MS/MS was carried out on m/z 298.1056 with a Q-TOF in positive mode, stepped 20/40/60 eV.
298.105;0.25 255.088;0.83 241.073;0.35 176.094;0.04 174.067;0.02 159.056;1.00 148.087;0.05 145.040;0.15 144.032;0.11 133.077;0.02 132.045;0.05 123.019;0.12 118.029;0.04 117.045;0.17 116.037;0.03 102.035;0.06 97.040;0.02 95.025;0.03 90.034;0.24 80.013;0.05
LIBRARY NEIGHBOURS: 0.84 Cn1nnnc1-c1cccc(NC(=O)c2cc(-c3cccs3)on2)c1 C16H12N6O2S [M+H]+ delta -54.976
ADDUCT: [M+H]+
NEUTRAL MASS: 297.0974
FORMULA: C13H11N7O2
PRECURSOR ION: C13H12N7O2+
FRAGMENTS: 176.094 C8H10N5+, 123.019 C5H3N2O2+, 118.029 C7H4NO+, 102.035 C7H4N+, 95.025 C4H3N2O+, 90.034 C6H4N+, 80.013 C4H2NO+
SMILES: Cn1nnnc1-c1cccc(NC(=O)c2ccc(=O)[nH]n2)c1
